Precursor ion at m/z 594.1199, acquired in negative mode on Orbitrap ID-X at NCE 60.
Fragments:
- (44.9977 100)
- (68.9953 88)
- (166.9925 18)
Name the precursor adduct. [M+HCOO]-. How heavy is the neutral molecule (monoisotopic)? 549.1222. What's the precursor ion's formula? C25H22F6NO9-. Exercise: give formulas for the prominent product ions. 68.9953 CF3-; 44.9977 CHO2-. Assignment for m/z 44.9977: CHO2-. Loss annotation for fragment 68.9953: C24H22F3NO9. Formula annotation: C24H21F6NO7. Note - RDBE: 12. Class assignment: Organoheterocyclic compounds / Benzodioxoles. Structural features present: alcohol, carbamate, benzene ring, piperidine, trifluoromethyl. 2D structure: O=C(OC(C(F)(F)F)C(F)(F)F)N1CCC(C(O)(c2ccc3c(c2)OCO3)c2ccc3c(c2)OCO3)CC1. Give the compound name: KML-29.
